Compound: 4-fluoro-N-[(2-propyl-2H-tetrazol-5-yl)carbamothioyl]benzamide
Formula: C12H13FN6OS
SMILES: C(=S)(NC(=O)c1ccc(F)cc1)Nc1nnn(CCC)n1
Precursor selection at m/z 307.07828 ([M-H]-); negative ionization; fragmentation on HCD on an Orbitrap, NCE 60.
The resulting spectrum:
MID-SIZE PEAKS, 5-30%: 57.97522 66.00928 95.02979 120.02504 138.03560
BIG PEAKS, above 30% of base peak: 41.99809 163.03070
